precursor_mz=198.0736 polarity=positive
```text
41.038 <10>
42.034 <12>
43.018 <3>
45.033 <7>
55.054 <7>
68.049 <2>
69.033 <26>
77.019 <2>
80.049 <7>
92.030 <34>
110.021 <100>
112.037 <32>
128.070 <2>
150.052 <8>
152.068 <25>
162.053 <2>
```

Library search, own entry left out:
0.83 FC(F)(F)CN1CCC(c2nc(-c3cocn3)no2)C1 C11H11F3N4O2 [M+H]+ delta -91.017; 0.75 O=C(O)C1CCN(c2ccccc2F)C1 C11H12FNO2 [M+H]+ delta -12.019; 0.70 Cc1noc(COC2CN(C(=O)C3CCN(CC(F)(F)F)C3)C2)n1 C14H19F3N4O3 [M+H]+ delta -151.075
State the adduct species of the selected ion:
[M+H]+
State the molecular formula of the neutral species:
C7H10F3NO2
Groups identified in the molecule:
carboxylic acid, tertiary amine, pyrrolidine, trifluoromethyl
Annotation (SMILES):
O=C(O)C1CCN(CC(F)(F)F)C1
MS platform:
Orbitrap ID-X
CE:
NCE 60
